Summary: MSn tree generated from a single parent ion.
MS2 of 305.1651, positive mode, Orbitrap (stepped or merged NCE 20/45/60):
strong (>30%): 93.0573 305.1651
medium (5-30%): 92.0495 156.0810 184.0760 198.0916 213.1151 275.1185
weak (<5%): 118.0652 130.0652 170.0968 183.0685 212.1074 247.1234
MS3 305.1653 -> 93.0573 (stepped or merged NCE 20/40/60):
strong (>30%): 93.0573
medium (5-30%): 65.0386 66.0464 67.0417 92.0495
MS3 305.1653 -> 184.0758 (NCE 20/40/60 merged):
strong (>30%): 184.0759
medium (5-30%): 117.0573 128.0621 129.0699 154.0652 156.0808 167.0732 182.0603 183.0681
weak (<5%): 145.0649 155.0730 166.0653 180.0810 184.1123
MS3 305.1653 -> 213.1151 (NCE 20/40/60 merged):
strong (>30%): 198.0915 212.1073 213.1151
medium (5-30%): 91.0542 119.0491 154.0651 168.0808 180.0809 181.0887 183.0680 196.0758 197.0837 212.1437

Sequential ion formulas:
C20H21N2O+ -(C8H11N)-> C12H10NO+
C20H21N2O+ -(C6H6N)-> C14H15NO+
Question: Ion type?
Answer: [M+H]+
Question: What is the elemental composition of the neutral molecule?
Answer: C20H20N2O
Question: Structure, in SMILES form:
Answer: c1(C=C2CC(CC)CC(=Cc3cccnc3)C2=O)cccnc1
